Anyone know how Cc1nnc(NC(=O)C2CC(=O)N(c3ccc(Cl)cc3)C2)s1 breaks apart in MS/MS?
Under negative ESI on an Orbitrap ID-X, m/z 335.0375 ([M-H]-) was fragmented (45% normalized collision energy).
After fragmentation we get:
57.9751[30%]
96.0084[24%] C4H2NO2-
108.0565[6%]
114.0124[36%]
123.0192[47%]
138.0301[21%]
140.0167[6%]
180.0213[16%] C9H7ClNO-
196.0177[100%]
208.0161[41%]
220.0158[10%]
262.0378[73%]
